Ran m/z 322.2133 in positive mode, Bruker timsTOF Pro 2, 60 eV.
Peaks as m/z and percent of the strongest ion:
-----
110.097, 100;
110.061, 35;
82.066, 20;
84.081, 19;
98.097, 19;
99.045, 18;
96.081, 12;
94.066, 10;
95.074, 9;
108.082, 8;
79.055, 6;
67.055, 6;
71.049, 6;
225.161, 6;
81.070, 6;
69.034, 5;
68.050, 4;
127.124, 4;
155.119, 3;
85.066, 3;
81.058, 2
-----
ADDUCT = [M+H]+
FORMULA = C17H27N3O3
GROUPS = amide, tertiary amine, piperidine
NAME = N-({1-[(4,5-dimethyl-1,3-oxazol-2-yl)methyl]piperidin-4-yl}methyl)oxolane-3-carboxamide
SMILES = Cc1nc(CN2CCC(CNC(=O)C3CCOC3)CC2)oc1C
